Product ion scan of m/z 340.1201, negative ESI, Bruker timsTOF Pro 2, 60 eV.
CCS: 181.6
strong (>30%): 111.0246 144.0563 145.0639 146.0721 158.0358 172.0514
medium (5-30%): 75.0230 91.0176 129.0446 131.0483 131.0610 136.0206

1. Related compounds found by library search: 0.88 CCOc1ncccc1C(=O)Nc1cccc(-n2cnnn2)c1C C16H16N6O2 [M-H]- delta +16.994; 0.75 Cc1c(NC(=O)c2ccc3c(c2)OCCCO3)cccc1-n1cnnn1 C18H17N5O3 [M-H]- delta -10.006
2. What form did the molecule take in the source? [M-H]-
3. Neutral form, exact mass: 341.1288
4. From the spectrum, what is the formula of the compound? C17H16FN5O2
5. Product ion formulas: 144.0563 C8H6N3-; 136.0206 C7H3FNO-; 131.0483 C9H7O-
6. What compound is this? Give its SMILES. CCOc1c(F)cccc1C(=O)Nc1ccc(C)c(-n2cnnn2)c1
7. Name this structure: 2-ethoxy-3-fluoro-N-[4-methyl-3-(1H-1,2,3,4-tetrazol-1-yl)phenyl]benzamide
